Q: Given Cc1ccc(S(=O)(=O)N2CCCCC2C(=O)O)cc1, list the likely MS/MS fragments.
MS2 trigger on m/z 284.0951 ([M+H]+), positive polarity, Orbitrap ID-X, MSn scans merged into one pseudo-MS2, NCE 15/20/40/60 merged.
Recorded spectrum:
91.054, 1.00 (C7H7+) | 238.089, 0.80 (C12H16NO2S+) | 109.065, 0.48 | 155.016, 0.38 (C7H7O2S+) | 65.038, 0.20 (C5H5+) | 84.080, 0.07 (C5H10N+) | 94.041, 0.05 (C6H6O+) | 63.023, 0.02 (C5H3+) | 51.023, 0.02 (C4H3+)
